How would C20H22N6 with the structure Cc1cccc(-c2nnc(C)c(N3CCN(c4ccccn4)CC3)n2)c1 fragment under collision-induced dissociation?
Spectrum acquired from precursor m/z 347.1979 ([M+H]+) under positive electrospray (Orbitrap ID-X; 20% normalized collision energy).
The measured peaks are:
347.1974|100;147.0915|15;227.1290|5;148.0867|4
